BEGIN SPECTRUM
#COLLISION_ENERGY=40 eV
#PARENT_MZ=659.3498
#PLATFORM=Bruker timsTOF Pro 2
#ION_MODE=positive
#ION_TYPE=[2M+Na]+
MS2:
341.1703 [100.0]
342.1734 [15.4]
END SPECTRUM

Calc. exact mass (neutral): 318.1804. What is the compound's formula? C15H22N6O2.
